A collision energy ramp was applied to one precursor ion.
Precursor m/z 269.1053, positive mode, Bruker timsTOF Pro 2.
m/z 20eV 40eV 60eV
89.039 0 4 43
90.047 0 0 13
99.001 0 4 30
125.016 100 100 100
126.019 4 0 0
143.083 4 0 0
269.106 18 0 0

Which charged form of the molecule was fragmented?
[M+H]+
Fragment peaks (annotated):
125.016 C7H6Cl+; 90.047 C7H6+; 89.039 C7H5+
MolecularFormula:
C13H17ClN2O2
Elucidated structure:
NC1CCN(C(=O)COCc2ccccc2Cl)C1
